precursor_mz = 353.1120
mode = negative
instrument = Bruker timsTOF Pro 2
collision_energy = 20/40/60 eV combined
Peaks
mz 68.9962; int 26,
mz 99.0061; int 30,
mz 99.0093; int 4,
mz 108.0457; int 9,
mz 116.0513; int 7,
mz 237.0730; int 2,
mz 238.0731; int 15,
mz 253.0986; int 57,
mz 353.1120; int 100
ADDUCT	[M-H]-
FORMULA	C17H17F3N2O3
FRAGMENTS	253.0986 C15H13N2O2-; 108.0457 C6H6NO-; 99.0061 C2H2F3O-; 68.9962 CF3-
RDBE	9
GROUPS	amide; methoxy; benzene ring; pyridine; trifluoromethyl
SMILES	COc1ccc(C(=O)NCc2ccc(COCC(F)(F)F)cc2)cn1
